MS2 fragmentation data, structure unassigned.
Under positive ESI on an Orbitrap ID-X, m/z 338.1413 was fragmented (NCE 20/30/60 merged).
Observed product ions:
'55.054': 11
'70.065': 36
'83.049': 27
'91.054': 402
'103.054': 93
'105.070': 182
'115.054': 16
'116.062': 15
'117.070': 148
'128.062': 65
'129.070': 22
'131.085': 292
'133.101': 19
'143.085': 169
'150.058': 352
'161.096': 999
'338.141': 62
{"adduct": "[M+H]+", "formula": "C17H23NO4S", "smiles": "CS(=O)(=O)C1CCN(C(=O)C2(c3ccccc3)CCOCC2)C1"}
